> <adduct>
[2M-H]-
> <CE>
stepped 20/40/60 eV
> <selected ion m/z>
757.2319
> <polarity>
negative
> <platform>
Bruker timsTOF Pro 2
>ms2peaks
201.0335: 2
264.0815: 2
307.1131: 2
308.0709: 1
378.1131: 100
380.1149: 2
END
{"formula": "C17H21N3O5S", "smiles": "CN(c1cccc(CCC(=O)O)c1)S(=O)(=O)c1cnn(C2CCOC2)c1"}
